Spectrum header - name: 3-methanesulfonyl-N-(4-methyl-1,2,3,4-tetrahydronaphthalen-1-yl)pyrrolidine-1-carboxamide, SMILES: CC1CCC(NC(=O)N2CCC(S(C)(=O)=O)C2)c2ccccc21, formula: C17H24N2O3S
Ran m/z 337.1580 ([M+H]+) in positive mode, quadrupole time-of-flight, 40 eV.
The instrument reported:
strong (>30%): 145.102 [C11H13+] 176.038 [C6H10NO3S+]
medium (5-30%): 117.070 [C9H9+] 150.059 [C5H12NO2S+] 133.032 [C5H9O2S+] 105.070 [C8H9+] 130.078 [C10H10+]
weak (<5%): 91.054 [C7H7+]
